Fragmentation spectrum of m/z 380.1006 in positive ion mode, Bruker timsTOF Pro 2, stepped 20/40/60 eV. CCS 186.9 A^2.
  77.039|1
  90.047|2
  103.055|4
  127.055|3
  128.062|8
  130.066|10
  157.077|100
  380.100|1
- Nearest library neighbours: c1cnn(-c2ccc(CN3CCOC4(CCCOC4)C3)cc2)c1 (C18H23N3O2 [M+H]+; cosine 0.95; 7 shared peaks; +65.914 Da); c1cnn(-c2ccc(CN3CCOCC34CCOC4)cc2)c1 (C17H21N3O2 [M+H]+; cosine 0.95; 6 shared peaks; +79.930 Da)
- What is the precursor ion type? [M+H]+
- Neutral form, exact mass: 379.0925
- Possible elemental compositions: C19H17N5S2 (+2.1 ppm), C10H21Cl2F2N7S (+2.4 ppm), C14H19ClFN3O6 (-3.5 ppm), C10H18ClF4N7S (-9.4 ppm); 134 CHNOPSFCl formulas within 10 ppm
- What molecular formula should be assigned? C19H17N5S2
- Does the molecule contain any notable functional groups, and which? thioether, benzene ring, thiophene, pyrazole
- Structure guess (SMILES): c1(-c2cccs2)nnc(SCc2ccc(-n3cccn3)cc2)n1C1CC1
- Putative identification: 4-cyclopropyl-3-({[4-(1H-pyrazol-1-yl)phenyl]methyl}sulfanyl)-5-(thiophen-2-yl)-4H-1,2,4-triazole
